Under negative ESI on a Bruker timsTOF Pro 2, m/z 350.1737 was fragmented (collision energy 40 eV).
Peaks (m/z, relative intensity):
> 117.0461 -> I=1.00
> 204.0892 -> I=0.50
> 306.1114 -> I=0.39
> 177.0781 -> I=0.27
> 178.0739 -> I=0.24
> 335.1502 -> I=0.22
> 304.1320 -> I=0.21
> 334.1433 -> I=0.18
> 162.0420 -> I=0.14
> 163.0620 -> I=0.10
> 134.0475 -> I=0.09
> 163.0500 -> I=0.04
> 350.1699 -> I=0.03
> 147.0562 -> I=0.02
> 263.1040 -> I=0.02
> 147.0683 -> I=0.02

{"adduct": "[M-H]-", "formula": "C18H21N7O", "smiles": "CCn1c(C(C)Nc2cc(COC)nc3ncnn23)nc2ccccc21"}
